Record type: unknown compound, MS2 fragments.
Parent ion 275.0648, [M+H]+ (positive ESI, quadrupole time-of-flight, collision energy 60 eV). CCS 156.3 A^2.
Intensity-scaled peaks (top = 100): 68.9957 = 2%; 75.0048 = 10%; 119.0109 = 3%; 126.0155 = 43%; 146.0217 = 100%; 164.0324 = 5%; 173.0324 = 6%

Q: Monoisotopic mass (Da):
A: 274.0565
Q: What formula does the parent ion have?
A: C11H10F3N2O3+
Q: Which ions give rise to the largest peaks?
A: 173.0324 C7H4F3N2+, 146.0217 C6H3F3N+, 126.0155 C6H2F2N+
Q: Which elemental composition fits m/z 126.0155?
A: C6H2F2N+
Q: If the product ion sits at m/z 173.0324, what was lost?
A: C4H6O3
Q: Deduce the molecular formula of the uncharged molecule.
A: C11H9F3N2O3
Q: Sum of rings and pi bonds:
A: 7
Q: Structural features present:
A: carboxylic acid, amide, pyridine, trifluoromethyl
Q: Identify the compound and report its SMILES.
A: O=C(NC1(C(=O)O)CC1)c1ccc(C(F)(F)F)cn1
